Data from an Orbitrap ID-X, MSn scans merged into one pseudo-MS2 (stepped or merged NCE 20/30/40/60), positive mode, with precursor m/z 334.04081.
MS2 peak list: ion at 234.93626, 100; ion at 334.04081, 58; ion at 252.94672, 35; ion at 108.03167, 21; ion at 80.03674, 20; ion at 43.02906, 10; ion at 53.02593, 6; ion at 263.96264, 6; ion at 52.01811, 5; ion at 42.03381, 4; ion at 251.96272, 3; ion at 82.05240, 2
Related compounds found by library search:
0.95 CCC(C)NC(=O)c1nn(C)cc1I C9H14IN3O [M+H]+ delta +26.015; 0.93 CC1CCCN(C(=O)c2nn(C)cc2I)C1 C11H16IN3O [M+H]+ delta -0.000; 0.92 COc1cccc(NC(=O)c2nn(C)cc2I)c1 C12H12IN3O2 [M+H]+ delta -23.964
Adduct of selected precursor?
[M+H]+
Give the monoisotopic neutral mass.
333.0338
Top-ranked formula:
C11H16IN3O
Formula, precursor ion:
C11H17IN3O+
functional_groups:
amide; piperidine; pyrazole
Resolved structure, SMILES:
CC1CCCCN1C(=O)c1nn(C)cc1I
